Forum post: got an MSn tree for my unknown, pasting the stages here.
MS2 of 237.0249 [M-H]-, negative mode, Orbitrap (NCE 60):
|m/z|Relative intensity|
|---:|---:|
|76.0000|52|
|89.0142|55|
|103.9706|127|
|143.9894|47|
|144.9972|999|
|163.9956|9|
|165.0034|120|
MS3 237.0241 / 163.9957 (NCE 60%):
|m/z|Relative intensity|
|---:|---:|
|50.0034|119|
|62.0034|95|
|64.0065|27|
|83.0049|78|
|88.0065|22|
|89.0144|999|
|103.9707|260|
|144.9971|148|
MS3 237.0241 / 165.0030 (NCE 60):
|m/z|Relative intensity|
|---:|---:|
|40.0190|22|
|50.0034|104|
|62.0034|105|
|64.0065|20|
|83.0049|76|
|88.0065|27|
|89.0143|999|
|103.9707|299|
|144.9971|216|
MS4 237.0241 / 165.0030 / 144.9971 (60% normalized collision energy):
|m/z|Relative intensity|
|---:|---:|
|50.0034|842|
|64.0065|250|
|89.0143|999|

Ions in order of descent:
C8H8ClF2N2O2-, minus C3H5O2 gives C5H3ClF2N2-
C8H8ClF2N2O2-, minus C3H4O2 gives C5H4ClF2N2-, minus FH gives C5H3ClFN2-
Question: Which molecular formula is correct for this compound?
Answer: C8H9ClF2N2O2
Question: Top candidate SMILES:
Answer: Cc1c(Cl)c(C(F)F)nn1C(C)C(=O)O
